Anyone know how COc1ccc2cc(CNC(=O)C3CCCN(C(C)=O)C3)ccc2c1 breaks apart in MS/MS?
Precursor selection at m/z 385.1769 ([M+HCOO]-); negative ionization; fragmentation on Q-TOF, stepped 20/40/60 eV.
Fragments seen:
m/z;intensidade
339.1719;92
297.1614;100
282.1356;3
281.1281;2
228.1019;3
213.0792;3
170.0613;23
CCS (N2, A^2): 200.9
